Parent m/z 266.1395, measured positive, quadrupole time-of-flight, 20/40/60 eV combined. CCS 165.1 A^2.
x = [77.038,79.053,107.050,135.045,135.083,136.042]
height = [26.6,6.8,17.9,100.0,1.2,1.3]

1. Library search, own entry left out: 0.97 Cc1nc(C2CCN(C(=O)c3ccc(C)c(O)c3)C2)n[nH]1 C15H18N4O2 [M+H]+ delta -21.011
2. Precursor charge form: [M+H]+
3. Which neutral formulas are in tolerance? C7H16F5N5 (-1.4 ppm), C14H19NO4 (+3.1 ppm), C12H16FN5O (-6.3 ppm), C8H20N5O3P (+7.0 ppm), C14H20ClN3 (-8.9 ppm); 14 CHNOPSFCl formulas within 10 ppm
4. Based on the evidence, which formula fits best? C14H19NO4
5. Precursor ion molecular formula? C14H20NO4+
6. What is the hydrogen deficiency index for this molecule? 6
7. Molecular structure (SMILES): Oc1cc(C)ccc1C(=O)OCC(=O)NC(C)(C)C
8. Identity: (tert-butylcarbamoyl)methyl 2-hydroxy-4-methylbenzoate
